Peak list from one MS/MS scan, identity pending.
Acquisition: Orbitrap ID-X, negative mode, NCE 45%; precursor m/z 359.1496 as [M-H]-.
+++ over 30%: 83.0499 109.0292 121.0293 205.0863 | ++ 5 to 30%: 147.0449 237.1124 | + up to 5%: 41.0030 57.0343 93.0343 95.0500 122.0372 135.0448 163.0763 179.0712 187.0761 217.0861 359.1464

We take [M-H]-, so the intact neutral weighs 359.1496 + 1.0073 = 360.1569 Da.
Candidates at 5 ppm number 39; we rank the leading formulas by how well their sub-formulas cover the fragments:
C18H26F2O3S -0.5 ppm, 100%
C20H24O6 -1.1 ppm, 100%
C14H25N4O5P +1.7 ppm, 100%
C13H24N6O4S -3.0 ppm, 100%
Parsimony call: C20H24O6 (-1.1 ppm, RDBE 9) beats C18H26F2O3S, which covers the fragments equally but needs more heteroatom kinds.
Fragment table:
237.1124 C13H17O4-, loss of C7H6O2
205.0863 C12H13O3-, loss of C8H10O3
147.0449 C9H7O2-, loss of C11H16O4
121.0293 C7H5O2-, loss of C13H18O4
109.0292 C6H5O2-, loss of C14H18O4
95.0500 C6H7O-, loss of C14H16O5
83.0499 C5H7O-, loss of C15H16O5
Proposed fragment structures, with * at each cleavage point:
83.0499 *CCC(=O)CC*
Candidate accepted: COC(CCC(=O)CCc1ccc(O)c(O)c1)Cc1ccc(O)c(O)c1, C20H24O6.
Assign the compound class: Linear diarylheptanoids
